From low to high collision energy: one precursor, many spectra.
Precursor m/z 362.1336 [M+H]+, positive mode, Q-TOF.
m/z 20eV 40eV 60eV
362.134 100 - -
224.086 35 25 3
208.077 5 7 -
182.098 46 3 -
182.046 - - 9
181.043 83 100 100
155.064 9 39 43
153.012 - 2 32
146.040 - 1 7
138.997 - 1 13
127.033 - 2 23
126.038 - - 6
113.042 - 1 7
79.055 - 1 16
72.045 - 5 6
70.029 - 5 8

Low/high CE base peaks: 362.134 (C18H21FN3O2S+) / 181.043 (C8H9N2OS+).
Give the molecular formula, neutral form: C18H20FN3O2S. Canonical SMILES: O=C(Nc1nc2c(s1)CCCC2)N1CCOCC1c1ccc(F)cc1.
